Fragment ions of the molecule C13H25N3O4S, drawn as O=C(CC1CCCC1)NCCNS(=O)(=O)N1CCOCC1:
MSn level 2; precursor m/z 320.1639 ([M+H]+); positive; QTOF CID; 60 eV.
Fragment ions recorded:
(70.0658 19),(83.0857 41),(84.0682 7),(85.0754 13),(86.0599 4),(88.0756 100),(123.0213 2),(123.0241 3),(145.0251 2),(153.1388 96),(154.1227 9)
Collision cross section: 173.4
